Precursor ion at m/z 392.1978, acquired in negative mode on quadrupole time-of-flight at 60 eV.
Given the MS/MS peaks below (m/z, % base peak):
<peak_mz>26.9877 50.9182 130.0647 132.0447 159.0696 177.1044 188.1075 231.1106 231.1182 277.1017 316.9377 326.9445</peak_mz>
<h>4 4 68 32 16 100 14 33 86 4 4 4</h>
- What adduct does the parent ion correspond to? [M-H]-
- Top-ranked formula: C23H27N3O3
- SMILES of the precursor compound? CCc1ccccc1N1CC(C(=O)Nc2ccc(CC(=O)N(C)C)cc2)CC1=O
